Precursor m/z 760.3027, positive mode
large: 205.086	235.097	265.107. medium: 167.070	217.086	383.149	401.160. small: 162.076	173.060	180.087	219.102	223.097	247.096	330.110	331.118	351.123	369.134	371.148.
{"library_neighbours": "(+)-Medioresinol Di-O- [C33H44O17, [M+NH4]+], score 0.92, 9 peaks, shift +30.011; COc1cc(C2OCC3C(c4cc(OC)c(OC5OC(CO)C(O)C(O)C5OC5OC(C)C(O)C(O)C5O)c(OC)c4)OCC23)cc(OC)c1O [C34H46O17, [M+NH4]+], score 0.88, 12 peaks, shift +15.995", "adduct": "[M+NH4]+", "formula": "C34H46O18", "class": "Lignans, neolignans and related compounds / Lignan glycosides", "np_class": "Shikimates and Phenylpropanoids / Lignans", "name": "Liriodendrin", "smiles": "COc1cc(C2OCC3C(c4cc(OC)c(OC5OC(CO)C(O)C(O)C5O)c(OC)c4)OCC23)cc(OC)c1OC1OC(CO)C(O)C(O)C1O", "instrument": "Orbitrap ID-X", "collision_energy": "20% (normalized)"}
